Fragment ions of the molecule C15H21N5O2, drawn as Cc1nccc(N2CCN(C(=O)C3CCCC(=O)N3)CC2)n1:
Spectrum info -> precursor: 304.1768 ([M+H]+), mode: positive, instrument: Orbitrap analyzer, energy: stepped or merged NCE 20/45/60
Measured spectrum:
x <- c(55.018, 55.054, 70.065, 98.060, 123.079, 136.087, 179.129, 304.177)
intensity <- c(24, 3, 17, 48, 5, 30, 21, 100)
ann <- c("C3H3O+", "C4H7+", "C4H8N+", "C5H8NO+", "C6H9N3+", "C7H10N3+", "C9H15N4+", "C15H22N5O2+")
